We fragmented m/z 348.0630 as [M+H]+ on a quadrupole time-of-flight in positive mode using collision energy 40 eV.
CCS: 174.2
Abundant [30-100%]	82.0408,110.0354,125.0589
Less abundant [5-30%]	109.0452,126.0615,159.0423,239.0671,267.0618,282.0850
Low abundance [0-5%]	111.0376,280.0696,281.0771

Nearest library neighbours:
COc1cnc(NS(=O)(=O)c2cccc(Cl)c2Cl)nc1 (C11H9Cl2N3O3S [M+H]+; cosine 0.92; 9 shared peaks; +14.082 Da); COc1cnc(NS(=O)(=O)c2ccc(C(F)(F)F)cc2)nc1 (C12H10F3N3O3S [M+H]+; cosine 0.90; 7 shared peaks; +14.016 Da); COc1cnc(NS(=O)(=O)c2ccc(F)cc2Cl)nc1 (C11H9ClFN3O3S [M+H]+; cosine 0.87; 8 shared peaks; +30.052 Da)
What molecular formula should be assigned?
C13H12F3N3O3S
Identify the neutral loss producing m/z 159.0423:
C5H7N3O3S
Library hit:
N-(5-methoxypyrimidin-2-yl)-2-methyl-4-(trifluoromethyl)benzene-1-sulfonamide
Suggested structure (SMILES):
COc1cnc(NS(=O)(=O)c2ccc(C(F)(F)F)cc2C)nc1
